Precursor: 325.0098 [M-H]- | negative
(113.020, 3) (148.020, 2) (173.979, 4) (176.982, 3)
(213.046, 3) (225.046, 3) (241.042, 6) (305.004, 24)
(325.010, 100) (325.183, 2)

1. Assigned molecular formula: C13H8F2N2O4S
2. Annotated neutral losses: FH (hydrogen fluoride) to 305.004
3. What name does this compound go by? 2,4-DIFLUORO-N-[3-(FURAN-3-YL)-1,2-OXAZOL-5-YL]BENZENE-1-SULFONAMIDE
4. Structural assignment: O=S(=O)(Nc1cc(-c2ccoc2)no1)c1ccc(F)cc1F
5. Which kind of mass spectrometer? Orbitrap ID-X
6. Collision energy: NCE 20%
